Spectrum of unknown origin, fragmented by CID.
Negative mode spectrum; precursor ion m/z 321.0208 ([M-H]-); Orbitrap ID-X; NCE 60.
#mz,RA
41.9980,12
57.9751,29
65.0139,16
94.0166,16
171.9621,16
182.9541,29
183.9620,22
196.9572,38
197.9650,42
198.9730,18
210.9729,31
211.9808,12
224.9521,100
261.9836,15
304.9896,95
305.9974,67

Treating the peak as [M-H]- leaves a neutral of 321.0208 + 1.0073 = 322.0281 Da.
Elemental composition C13H11ClN4O2S (-3.3 ppm, RDBE 10), picked from 48 formulas within 5 ppm.
Fragments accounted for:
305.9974 C12H7ClN4O2S-, loss of a methyl radical (CH3)
304.9896 C12H6ClN4O2S-, loss of CH4
224.9521 C8H2ClN2O2S-, loss of C5H8N2
210.9729 C8H4ClN2OS-, loss of C5H6N2O
197.9650 C7H3ClN2OS-, loss of C6H7N2O
196.9572 C7H2ClN2OS-, loss of C6H8N2O
183.9620 C7H3ClNOS-, loss of C6H7N3O
Conclusion: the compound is COc1ccc(Cl)c2sc(NC(=O)c3ccnn3C)nc12, formula C13H11ClN4O2S.
